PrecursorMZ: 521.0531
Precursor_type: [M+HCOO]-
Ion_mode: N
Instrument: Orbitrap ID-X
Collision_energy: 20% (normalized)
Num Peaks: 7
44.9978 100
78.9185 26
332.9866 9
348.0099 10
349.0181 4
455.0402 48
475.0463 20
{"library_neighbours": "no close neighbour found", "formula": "C22H19BrF2N2O3", "fragments": "475.0463 C22H18BrF2N2O3-, 455.0402 C22H17BrFN2O3-, 78.9185 Br-", "rdbe": "13", "class": "Benzoic acids and derivatives", "smiles": "c1(C)ccc(C(=O)NC)cc1-n1c(C)cc(OCc2ccc(F)cc2F)c(Br)c1=O"}
